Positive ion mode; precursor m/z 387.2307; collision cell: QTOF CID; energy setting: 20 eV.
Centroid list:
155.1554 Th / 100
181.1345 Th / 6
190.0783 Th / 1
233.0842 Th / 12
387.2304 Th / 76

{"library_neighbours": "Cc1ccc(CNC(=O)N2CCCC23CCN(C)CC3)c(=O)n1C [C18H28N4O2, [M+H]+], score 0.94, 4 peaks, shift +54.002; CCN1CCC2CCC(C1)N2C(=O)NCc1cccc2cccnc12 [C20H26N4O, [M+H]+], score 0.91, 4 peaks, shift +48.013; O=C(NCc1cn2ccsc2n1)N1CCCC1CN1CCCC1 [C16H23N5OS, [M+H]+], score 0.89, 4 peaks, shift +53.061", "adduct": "[M+H]+", "formula": "C20H27FN6O", "smiles": "CN1CCCC2(CCN(C(=O)NCc3ncn(Cc4cccc(F)c4)n3)C2)C1"}
